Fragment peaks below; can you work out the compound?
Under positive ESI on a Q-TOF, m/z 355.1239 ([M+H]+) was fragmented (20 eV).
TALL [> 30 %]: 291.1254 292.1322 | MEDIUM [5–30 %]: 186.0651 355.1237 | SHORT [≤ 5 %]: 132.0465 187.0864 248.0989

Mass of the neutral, [M+H]+ basis: 355.1239 - 1.0073 = 354.1166 Da
There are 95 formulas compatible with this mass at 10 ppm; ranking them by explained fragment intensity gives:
C15H19FN4O3S +1.2 ppm, 100%
C9H20FN8O2PS +4.1 ppm, 100%
C18H18N4O2S +4.5 ppm, 100%
C18H18N4O2S and C15H19FN4O3S tie on the fragments. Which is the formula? C18H18N4O2S (+4.5 ppm, RDBE 12).
Fragments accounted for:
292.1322 C17H16N4O+, loss of CH3OS
291.1254 C17H15N4O+, loss of CH4OS
186.0651 C10H8N3O+, loss of C8H11NOS
Proposed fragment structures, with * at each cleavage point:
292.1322 *Cc1cccc(NC(=O)c2cnn(-c3ccccn3)c2C)c1
291.1254 *Cc1cccc(NC(=O)c2cnn(-c3ccccn3)c2C)c1
186.0651 *C(=O)c1cnn(-c2ccccn2)c1C
Pretty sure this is Cc1c(C(=O)Nc2cccc(CS(C)=O)c2)cnn1-c1ccccn1 - formula checks out as C18H18N4O2S.
Note: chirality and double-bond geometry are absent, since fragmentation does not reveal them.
